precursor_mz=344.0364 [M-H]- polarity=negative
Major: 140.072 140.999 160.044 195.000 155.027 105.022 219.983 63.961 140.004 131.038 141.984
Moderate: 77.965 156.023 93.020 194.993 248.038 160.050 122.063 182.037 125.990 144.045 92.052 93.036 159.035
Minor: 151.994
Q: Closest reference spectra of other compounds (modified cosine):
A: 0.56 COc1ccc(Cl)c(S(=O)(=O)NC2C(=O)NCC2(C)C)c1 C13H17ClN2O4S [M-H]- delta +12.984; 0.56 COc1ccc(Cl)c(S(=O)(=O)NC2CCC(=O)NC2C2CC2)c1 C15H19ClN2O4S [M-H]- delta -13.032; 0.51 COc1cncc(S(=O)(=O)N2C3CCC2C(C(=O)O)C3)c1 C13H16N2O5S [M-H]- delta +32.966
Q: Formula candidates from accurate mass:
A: C14H16ClNO5S (-0.3 ppm), C7H12F5N3O5S (+5.5 ppm), C12H7N7O6 (-6.1 ppm), C11H13FN5O3PS (-7.0 ppm); 111 CHNOPSFCl formulas within 10 ppm
Q: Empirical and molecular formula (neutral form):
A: C14H16ClNO5S
Q: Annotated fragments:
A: 160.044 C6H10NO2S-; 140.072 C7H10NO2-; 105.022 C6H3NO-
Q: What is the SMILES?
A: COc1ccc(Cl)c(S(=O)(=O)N2C3CCC2C(C(=O)O)C3)c1
Q: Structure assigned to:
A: 7-(2-chloro-5-methoxybenzenesulfonyl)-7-azabicyclo[2.2.1]heptane-2-carboxylic acid
Q: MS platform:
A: Bruker timsTOF Pro 2
Q: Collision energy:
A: 60 eV
Q: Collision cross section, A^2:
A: 169.2
